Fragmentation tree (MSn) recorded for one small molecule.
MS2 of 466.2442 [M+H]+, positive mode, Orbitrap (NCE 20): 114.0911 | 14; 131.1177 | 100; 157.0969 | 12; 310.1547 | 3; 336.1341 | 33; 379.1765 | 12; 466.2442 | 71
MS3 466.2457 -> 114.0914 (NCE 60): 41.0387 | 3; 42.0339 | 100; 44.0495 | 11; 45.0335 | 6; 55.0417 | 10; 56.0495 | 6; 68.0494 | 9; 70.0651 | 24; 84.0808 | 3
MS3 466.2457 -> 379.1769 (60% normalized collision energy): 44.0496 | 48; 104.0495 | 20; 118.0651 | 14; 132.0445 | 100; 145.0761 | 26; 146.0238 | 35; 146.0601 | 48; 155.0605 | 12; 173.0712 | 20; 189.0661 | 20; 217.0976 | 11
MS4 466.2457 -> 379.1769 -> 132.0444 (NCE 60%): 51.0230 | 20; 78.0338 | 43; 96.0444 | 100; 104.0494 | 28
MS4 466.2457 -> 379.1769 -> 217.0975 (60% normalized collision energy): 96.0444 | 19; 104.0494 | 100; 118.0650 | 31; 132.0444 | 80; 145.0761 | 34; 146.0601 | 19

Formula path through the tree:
C25H32N5O4+ -(C19H20N4O3)-> C6H12NO+
C25H32N5O4+ -(C4H9NO)-> C21H23N4O3+ -(C13H17N3O2)-> C8H6NO+
C25H32N5O4+ -(C4H9NO)-> C21H23N4O3+ -(C9H10N2O)-> C12H13N2O2+
1. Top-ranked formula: C25H31N5O4
2. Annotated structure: O=C(NCCN1CCOCC1)Nc1ccc(C(=O)C=Cc2cccc(N3CCOCC3)n2)cc1
